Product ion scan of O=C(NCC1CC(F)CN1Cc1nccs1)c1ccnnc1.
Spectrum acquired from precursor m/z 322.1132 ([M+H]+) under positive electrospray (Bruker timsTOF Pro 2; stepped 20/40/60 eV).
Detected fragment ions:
+++ [> 30 %]:
322.1138 [C14H17FN5OS+]	237.1152 [C11H14FN4O+]	98.0060 [C4H4NS+]	185.0547 [C8H10FN2S+]	114.0718 [C6H9FN+]	94.0651 [C6H8N+]	177.0489
++ [5–30 %]:
165.0491
